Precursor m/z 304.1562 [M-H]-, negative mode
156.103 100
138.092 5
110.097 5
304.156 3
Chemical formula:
C17H23NO4
Precursor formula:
C17H22NO4-
What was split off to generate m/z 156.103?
C9H8O2
Elucidated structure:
C1CCC(CCC(=O)O)N(C(=O)Cc2ccc(OC)cc2)C1
Instrument:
Bruker timsTOF Pro 2
Energy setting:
stepped 20/40/60 eV
CCS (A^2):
183.6
